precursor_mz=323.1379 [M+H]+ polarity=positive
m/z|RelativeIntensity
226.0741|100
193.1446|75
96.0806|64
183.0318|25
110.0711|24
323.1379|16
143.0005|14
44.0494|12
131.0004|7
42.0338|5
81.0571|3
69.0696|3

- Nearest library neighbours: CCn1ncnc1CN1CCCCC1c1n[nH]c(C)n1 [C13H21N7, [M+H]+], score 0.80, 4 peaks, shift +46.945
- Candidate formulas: C14H18F4N2O2 (+0.6 ppm), C14H19ClN6O (-0.8 ppm), C12H23FN4OS2 (+2.8 ppm), C19H18N2O3 (-3.5 ppm); 24 CHNOPSFCl formulas within 5 ppm
- Write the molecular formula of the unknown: C14H19ClN6O
- Ion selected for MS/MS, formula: C14H20ClN6O+
- Resolved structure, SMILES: Cc1nnc(CN2CCC(Oc3ncc(Cl)cn3)CC2)n1C
- Instrument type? Orbitrap ID-X
- Collision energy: NCE 20/30/60 merged
